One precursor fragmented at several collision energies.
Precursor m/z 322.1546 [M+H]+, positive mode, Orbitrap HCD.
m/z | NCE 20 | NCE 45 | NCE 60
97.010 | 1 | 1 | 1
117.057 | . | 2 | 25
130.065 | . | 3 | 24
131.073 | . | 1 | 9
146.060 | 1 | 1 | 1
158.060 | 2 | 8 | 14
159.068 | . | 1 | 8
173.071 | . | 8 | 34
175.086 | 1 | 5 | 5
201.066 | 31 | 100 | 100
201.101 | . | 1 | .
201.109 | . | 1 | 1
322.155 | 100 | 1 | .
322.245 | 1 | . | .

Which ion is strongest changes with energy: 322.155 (C19H20N3O2+) at the low end, 201.066 (C11H9N2O2+) at the high end.
- Fragment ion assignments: 201.066 C11H9N2O2+; 173.071 C10H9N2O+; 158.060 C10H8NO+; 130.065 C9H8N+; 117.057 C8H7N+
- Molecular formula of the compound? C19H19N3O2
- SMILES: O=C(NCCc1ccccc1)NCc1ccc(-c2ccco2)nc1
